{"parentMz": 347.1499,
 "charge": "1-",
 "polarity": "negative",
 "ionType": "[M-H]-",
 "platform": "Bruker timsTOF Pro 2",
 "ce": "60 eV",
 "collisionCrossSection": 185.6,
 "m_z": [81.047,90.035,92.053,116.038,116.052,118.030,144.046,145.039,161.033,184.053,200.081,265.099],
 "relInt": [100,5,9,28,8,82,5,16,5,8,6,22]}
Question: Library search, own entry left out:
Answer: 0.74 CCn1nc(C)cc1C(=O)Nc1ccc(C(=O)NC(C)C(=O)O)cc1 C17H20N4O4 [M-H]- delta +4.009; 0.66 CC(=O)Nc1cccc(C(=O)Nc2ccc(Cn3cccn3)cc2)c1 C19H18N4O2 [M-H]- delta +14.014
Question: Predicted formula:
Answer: C20H20N4O2
Question: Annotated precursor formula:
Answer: C20H19N4O2-
Question: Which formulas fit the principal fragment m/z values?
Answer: 265.099 C16H13N2O2-; 145.039 C8H5N2O-; 118.030 C7H4NO-; 116.038 C7H4N2-; 81.047 C4H5N2-
Question: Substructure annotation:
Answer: amide; benzene ring; pyrazole
Question: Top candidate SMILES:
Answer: Cc1ccc(CNC(=O)c2ccccc2NC(=O)c2ccnn2C)cc1
Question: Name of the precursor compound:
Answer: 1-methyl-N-(2-{[(4-methylphenyl)methyl]carbamoyl}phenyl)-1H-pyrazole-5-carboxamide
